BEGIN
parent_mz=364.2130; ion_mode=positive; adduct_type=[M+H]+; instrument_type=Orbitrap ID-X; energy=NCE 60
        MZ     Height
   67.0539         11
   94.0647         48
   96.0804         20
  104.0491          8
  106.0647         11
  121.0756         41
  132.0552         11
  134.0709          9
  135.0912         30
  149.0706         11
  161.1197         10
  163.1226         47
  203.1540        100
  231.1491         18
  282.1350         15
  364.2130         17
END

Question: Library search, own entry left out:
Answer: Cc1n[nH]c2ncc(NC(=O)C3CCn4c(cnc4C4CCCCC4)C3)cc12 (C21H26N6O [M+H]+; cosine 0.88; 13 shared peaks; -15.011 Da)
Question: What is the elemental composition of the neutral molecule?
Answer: C21H25N5O
Question: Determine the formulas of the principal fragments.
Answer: 203.1540 C13H19N2+, 163.1226 C10H15N2+, 121.0756 C7H9N2+
Question: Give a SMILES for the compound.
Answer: O=C(Nc1ccc2[nH]ncc2c1)C1CCn2c(cnc2C2CCCCC2)C1
